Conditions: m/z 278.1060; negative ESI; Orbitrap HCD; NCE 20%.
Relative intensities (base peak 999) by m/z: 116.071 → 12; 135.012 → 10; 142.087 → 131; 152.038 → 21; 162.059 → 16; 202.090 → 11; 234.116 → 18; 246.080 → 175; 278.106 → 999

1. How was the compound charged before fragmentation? [M-H]-
2. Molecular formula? C11H21NO5S
3. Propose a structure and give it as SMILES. COCC(C)S(=O)(=O)NC1CCC(C(=O)O)CC1
